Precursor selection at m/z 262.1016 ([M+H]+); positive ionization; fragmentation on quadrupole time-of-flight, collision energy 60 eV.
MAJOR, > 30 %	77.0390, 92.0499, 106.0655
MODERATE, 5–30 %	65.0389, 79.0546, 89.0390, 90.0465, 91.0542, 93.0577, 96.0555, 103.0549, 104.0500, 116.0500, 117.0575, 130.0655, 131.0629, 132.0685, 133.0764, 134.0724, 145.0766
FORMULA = C13H15N3OS
SMILES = CSCC(=O)Nc1cc(C)nn1-c1ccccc1
